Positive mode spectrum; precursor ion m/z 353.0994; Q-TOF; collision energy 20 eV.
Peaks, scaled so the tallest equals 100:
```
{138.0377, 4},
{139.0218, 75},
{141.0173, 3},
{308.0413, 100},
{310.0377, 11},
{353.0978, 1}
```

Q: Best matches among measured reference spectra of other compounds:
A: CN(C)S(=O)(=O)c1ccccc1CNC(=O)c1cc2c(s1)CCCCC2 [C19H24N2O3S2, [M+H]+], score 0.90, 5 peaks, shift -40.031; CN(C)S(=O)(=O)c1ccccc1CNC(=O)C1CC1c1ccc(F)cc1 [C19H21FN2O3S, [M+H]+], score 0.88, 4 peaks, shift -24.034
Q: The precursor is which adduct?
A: [M+H]+
Q: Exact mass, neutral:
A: 352.0915
Q: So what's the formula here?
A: C16H20N2O3S2
Q: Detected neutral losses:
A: C2H7N (dimethylamine or ethylamine) to 308.0413
Q: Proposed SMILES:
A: Cc1cc(C(=O)NCc2ccccc2S(=O)(=O)N(C)C)sc1C
